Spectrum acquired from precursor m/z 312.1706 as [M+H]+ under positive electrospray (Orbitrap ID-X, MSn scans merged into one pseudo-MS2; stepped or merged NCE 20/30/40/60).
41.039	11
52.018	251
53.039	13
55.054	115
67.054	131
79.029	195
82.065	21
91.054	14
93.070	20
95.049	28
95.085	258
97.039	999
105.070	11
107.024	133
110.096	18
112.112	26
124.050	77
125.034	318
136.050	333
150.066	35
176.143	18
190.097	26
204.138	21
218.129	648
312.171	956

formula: C18H21N3O2
fragments: 218.129 C12H16N3O+; 136.050 C6H6N3O+; 107.024 C5H3N2O+; 95.085 C7H11+; 79.029 C4H3N2+; 67.054 C5H7+; 55.054 C4H7+; 52.018 C3H2N+
smiles: C(CC1CCN(C(=O)c2cnccn2)CC1)Oc1ccccc1
name: 2-[4-(2-PHENOXYETHYL)PIPERIDINE-1-CARBONYL]PYRAZINE
